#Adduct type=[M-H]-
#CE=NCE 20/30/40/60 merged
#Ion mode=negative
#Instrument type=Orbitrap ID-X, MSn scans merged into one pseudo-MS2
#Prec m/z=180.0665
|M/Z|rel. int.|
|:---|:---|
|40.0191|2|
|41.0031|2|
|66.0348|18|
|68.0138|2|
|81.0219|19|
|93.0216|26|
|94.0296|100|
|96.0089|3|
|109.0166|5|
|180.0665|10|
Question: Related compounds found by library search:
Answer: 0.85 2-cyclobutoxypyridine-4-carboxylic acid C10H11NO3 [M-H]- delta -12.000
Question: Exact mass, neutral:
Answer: 181.0739
Question: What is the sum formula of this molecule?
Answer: C9H11NO3
Question: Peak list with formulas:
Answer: 94.0296 C5H4NO-, 93.0216 C5H3NO-, 66.0348 C4H4N-
Question: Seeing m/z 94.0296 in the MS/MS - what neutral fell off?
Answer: C4H6O2
Question: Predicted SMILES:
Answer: CC(C)Oc1cncc(C(=O)O)c1
Question: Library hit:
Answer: 5-Isopropoxynicotinic acid
